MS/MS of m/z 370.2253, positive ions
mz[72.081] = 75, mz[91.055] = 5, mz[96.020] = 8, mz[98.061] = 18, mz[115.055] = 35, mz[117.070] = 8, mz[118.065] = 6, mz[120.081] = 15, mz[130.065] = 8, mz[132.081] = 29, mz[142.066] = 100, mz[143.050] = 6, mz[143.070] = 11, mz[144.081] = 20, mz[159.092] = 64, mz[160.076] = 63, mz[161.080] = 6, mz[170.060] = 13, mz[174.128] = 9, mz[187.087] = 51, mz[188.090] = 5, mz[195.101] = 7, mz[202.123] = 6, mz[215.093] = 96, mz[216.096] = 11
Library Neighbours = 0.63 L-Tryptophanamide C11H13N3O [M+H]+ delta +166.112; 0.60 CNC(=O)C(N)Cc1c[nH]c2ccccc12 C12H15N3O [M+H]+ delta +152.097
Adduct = [M+H]+
Formula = C20H27N5O2
Smiles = CC(C)(C)n1cc(C(=O)NC(Cc2ccccc2)C(=O)N2CCCC2)nn1
Instrument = Bruker timsTOF Pro 2
Collision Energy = 40 eV
